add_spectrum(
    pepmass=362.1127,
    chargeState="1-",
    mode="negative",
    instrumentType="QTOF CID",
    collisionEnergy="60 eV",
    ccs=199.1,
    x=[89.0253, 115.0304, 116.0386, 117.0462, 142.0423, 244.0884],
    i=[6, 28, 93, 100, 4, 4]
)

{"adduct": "[M-H]-", "precursor_ion": "C18H15F3N3O2-", "formula": "C18H16F3N3O2", "rdbe": "11", "name": "N-({4-[(2,2,2-trifluoroethoxy)methyl]phenyl}methyl)-1H-1,3-benzodiazole-5-carboxamide", "smiles": "O=C(NCc1ccc(COCC(F)(F)F)cc1)c1ccc2[nH]cnc2c1"}
